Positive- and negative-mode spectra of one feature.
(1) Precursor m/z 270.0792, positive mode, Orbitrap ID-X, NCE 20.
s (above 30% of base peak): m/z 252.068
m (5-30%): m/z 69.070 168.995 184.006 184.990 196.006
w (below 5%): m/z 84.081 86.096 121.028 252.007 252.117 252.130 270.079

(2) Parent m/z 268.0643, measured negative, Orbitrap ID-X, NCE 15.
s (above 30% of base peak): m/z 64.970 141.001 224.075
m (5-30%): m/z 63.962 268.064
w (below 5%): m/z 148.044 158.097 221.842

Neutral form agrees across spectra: 269.0719 from 270.0792 as [M+H]+, 269.0716 from 268.0643 as [M-H]-.
Suggest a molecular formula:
C12H15NO4S
Main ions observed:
from the [M-H]- precursor, 224.075 C11H14NO2S-, 141.001 C6H5O2S-, 64.970 HO2S-, 63.962 O2S-
Suggested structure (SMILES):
O=C(O)c1ccccc1S(=O)(=O)N1CCCCC1
